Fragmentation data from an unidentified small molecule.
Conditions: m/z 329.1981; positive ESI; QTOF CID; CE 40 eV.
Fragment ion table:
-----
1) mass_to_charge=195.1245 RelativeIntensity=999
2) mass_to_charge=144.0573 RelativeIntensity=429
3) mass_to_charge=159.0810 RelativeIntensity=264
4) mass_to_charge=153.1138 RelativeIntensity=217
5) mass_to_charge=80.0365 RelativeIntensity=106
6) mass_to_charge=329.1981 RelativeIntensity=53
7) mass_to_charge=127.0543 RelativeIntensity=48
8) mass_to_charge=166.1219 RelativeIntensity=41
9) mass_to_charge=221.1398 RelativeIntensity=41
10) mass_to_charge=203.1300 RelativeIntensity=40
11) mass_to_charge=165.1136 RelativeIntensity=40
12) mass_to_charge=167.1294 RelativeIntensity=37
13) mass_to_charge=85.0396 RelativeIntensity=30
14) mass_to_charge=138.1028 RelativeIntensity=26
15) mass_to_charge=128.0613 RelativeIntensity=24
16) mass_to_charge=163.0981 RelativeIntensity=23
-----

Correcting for [M+H]+, the parent compound comes out at 329.1981 - 1.0073 = 328.1908 Da.
Q: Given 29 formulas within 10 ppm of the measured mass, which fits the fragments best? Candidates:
C15H25FN4O3 -0.7 ppm, 87%
C18H24N4O2 +2.7 ppm, 100%
C13H25ClN8 +5.3 ppm, 94%
C11H21FN10O +7.4 ppm, 98%
Rather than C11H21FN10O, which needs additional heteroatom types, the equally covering C18H24N4O2 is selected (+2.7 ppm, RDBE 9).
Here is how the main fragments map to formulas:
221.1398 C11H17N4O+, loss of C7H8O
203.1300 C11H15N4+, loss of C7H10O2
195.1245 C9H15N4O+, loss of C9H10O
166.1219 C10H16NO+, loss of C8H9N3O
165.1136 C8H13N4+, loss of C10H12O2
159.0810 C11H11O+, loss of C7H14N4O
153.1138 C7H13N4+, loss of C11H12O2
144.0573 C8H6N3+, loss of C10H19NO2
127.0543 C10H7+, loss of C8H18N4O2
Fragmentation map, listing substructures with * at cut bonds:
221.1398 *C1CC(O)CN1c1nnc(CC)c(CC)n1
203.1300 *C1CC(*)N(c2nnc(CC)c(CC)n2)C1
195.1245 *C(O)CN(*)c1nnc(CC)c(CC)n1
165.1136 *CN(*)c1nnc(CC)c(CC)n1
Conclusion: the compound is CCc1nnc(N2CC(O)CC2c2cccc(OC)c2)nc1CC, formula C18H24N4O2.
